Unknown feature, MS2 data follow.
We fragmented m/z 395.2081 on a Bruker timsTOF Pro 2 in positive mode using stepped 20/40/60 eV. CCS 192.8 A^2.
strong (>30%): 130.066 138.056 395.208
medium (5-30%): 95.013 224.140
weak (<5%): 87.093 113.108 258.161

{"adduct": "[M+H]+", "formula": "C22H26N4O3", "smiles": "O=C(NCCN1CCN(C(=O)CCc2c[nH]c3ccccc23)CC1)c1ccco1"}
